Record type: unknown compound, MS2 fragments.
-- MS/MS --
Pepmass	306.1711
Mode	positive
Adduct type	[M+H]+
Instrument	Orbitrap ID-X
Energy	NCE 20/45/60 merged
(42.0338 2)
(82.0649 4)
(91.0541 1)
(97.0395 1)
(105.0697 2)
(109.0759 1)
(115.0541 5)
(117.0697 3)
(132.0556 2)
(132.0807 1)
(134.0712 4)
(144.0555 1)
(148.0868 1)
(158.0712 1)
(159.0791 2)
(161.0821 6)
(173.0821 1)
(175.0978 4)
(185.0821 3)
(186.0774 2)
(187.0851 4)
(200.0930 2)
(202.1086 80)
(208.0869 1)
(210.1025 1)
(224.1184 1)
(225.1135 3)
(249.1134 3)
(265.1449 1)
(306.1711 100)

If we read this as [M+H]+, the neutral should be 306.1711 - 1.0073 = 305.1638 Da.
How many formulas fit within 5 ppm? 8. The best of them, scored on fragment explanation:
C14H24FNO5 -0.1 ppm, 13%
C18H19N5 -0.7 ppm, 99%
C17H23NO4 +3.7 ppm, 13%
C15H20FN5O -4.5 ppm, 92%
C18H19N5 is favoured by the fragmentation data (-0.7 ppm; RDBE 12).
Given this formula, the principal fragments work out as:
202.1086 C10H12N5+, loss of C8H8
187.0851 C9H9N5+, loss of C9H11
175.0978 C9H11N4+, loss of C9H9N
161.0821 C8H9N4+, loss of C10H11N
134.0712 C7H8N3+, loss of C11H12N2
117.0697 C9H9+, loss of C9H11N5
115.0541 C9H7+, loss of C9H13N5
Structure: Cc1cc(C)n(-c2nccnc2N2CCc3ccccc3C2)n1 (C18H19N5).
